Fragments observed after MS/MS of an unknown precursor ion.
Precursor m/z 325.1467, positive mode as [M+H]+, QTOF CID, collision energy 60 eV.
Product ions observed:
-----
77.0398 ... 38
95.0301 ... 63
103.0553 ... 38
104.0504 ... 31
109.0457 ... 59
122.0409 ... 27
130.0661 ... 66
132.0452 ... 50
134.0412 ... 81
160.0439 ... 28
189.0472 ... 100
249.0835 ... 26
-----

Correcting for [M+H]+, the parent compound comes out at 325.1467 - 1.0073 = 324.1394 Da.
formula_candidates=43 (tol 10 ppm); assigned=C18H17FN4O; error=+2.4 ppm; rdbe=12
MS2 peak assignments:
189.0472 C10H6FN2O+, loss of C8H12N2
160.0439 C9H5FN2+, loss of C9H13N2O
132.0452 C8H6NO+, loss of C10H12FN3
109.0457 C7H6F+, loss of C11H12N4O; fluorobenzyl
95.0301 C6H4F+, loss of C12H14N4O
Structural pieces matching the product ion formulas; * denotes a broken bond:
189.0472 *C(=O)c1ccn(-c2ccc(F)cc2)n1
160.0439 *c1ccn(-c2ccc(F)cc2)n1
132.0452 *Cc1cccc(NC(*)=O)c1
95.0301 *c1ccc(F)cc1
Conclusion: 1-(4-fluorophenyl)-N-{3-[(methylamino)methyl]phenyl}-1H-pyrazole-3-carboxamide, C18H17FN4O, CNCc1cccc(NC(=O)c2ccn(-c3ccc(F)cc3)n2)c1.
